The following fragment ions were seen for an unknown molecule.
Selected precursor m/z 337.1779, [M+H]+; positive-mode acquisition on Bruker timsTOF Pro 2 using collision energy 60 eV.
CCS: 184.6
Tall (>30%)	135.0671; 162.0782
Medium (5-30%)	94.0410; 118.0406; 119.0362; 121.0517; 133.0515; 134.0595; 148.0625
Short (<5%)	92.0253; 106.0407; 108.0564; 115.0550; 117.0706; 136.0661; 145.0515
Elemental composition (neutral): C18H20N6O
Report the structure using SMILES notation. CN(CC(=O)N(C)C1Cc2ccccc2C1)c1ncnc2nc[nH]c12
